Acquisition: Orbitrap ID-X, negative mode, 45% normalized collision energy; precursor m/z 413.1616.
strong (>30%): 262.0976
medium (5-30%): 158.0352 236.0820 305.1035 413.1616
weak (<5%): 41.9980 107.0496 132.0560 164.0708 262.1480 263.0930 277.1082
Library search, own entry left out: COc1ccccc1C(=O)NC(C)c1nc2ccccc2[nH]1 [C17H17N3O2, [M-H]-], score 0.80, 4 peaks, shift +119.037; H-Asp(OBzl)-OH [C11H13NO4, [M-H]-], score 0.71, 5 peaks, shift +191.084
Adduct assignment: [M-H]-
Neutral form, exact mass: 414.1692
Candidate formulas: C16H32ClN2O6P (+0.5 ppm), C24H22N4O3 (-0.8 ppm), C11H27ClN10O3S (+2.9 ppm), C11H26F4N6O4S (+4.0 ppm); 71 CHNOPSFCl formulas within 5 ppm
Give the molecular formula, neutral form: C24H22N4O3
Best-matching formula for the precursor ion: C24H21N4O3-
Fragment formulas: 305.1035 C17H13N4O2-; 262.0976 C16H12N3O-; 236.0820 C14H10N3O-
SMILES: CC(NC(=O)OCc1ccccc1)c1ccc(C(=O)Nc2ccnc3[nH]ccc23)cc1
